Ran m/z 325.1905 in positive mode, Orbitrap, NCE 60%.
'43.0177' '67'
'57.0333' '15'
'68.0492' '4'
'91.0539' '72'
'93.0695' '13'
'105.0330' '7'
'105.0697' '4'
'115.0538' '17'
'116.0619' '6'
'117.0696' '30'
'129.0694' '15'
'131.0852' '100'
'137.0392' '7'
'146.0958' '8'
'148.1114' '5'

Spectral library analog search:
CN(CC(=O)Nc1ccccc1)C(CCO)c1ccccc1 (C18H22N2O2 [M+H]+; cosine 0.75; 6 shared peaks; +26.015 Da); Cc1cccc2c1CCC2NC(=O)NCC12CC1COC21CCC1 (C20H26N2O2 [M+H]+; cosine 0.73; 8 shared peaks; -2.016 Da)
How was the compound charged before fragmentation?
[M+H]+
Predicted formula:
C20H24N2O2
Fragmentation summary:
131.0852 C10H11+; 117.0696 C9H9+; 115.0538 C9H7+; 91.0539 C7H7+; 43.0177 C2H3O+
Structural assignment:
CC(O)c1ccc(CNC(=O)N2CCC(c3ccccc3)C2)cc1
